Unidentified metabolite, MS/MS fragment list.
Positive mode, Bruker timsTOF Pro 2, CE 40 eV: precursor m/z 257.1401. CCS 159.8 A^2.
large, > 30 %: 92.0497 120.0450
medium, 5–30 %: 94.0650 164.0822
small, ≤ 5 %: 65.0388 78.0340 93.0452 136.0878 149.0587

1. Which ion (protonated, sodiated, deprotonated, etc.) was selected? [M+H]+
2. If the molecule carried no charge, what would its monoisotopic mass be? 256.1324
3. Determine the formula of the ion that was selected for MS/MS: C14H17N4O+
4. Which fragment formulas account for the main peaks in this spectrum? 164.0822 C8H10N3O+; 149.0587 C7H7N3O+; 120.0450 C7H6NO+; 94.0650 C6H8N+; 92.0497 C6H6N+
5. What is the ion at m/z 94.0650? C6H8N+
6. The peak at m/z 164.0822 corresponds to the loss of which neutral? C6H7N
7. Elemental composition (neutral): C14H16N4O
8. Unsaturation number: 9
9. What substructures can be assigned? amide; pyridine
10. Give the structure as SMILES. Cc1ccc(C(=O)Nc2cccnc2N(C)C)cn1
